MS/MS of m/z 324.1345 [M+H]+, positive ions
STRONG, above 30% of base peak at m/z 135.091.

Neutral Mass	323.1270
Formula	C18H17N3O3
Smiles	Cn1nc(CNC(=O)c2cc(=O)c3ccccc3o2)cc1C1CC1
Instrument	Orbitrap ID-X
Collision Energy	30% (normalized)
